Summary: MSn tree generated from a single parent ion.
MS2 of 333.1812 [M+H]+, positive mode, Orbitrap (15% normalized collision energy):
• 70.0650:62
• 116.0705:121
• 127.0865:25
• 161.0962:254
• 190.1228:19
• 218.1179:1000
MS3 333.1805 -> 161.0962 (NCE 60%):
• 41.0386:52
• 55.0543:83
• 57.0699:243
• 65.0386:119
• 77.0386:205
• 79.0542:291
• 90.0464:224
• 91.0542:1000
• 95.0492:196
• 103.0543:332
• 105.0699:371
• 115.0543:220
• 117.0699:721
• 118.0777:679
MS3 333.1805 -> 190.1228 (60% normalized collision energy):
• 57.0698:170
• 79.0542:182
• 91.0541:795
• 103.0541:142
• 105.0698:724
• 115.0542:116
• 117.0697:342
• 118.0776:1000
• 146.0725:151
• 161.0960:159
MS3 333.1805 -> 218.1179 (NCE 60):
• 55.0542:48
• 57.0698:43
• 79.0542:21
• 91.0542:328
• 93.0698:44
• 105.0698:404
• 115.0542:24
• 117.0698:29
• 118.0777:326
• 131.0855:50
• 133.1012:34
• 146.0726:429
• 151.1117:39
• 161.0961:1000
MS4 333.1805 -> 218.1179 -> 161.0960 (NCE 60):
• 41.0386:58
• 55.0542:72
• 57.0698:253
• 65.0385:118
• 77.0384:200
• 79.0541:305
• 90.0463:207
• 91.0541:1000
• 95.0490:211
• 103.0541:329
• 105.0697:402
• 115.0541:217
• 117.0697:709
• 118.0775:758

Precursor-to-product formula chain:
C18H25N2O4+ -(C7H12N2O3)-> C11H13O+
C18H25N2O4+ -(C6H9NO3)-> C12H16NO+
C18H25N2O4+ -(C5H9NO2)-> C13H16NO2+ -(C2H3NO)-> C11H13O+
Question: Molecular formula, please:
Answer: C18H24N2O4
Question: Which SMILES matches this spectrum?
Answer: CC(C)(C)c1ccc(C(=O)NCC(=O)NC(C(=O)O)C2CC2)cc1
Question: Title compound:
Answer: 2-{2-[(4-tert-butylphenyl)formamido]acetamido}-2-cyclopropylacetic acid
